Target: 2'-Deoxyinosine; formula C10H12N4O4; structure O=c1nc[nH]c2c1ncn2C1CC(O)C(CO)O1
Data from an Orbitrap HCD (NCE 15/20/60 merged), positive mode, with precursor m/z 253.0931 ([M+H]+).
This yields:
# short, up to 5%
117.055, 94.040, 55.029, 45.033
# medium, 5 to 30%
119.035, 110.035
# tall, over 30%
137.046
